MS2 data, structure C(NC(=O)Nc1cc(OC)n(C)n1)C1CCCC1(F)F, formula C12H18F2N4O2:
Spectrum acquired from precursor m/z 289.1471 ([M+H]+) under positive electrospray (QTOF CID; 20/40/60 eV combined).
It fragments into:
111.0194 (6), 112.0511 (2, C4H6N3O+), 113.0591 (13), 126.0667 (3, C5H8N3O+), 128.0826 (18, C5H10N3O+), 136.0941 (13, C6H12F2N+), 138.0306 (7, C5H4N3O2+), 139.0385 (16, C5H5N3O2+), 154.0619 (100, C6H8N3O2+), 171.0887 (3, C6H11N4O2+), 183.0887 (13, C7H11N4O2+), 249.1356 (7, C12H17N4O2+), 269.1417 (8, C12H18FN4O2+), 289.1476 (85, C12H19F2N4O2+)
CCS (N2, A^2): 166.8
